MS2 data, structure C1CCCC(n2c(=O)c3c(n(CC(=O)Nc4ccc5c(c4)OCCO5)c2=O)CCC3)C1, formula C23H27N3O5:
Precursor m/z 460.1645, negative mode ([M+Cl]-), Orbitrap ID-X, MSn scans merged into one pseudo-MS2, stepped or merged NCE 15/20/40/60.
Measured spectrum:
ProductMz & I & ion \\
41.9984 & 0.066 & CNO- \\
122.0247 & 0.057 & C6H4NO2- \\
122.0610 & 0.333 & C7H8NO- \\
148.0404 & 0.110 & C8H6NO2- \\
149.0118 & 0.066 &  \\
151.0512 & 0.350 & C7H7N2O2- \\
233.1293 & 1.000 & C13H17N2O2- \\
247.1450 & 0.189 & C14H19N2O2- \\
273.1245 & 0.171 & C15H17N2O3- \\
424.1897 & 0.328 & C23H26N3O5- \\
460.1667 & 0.183 &  \\
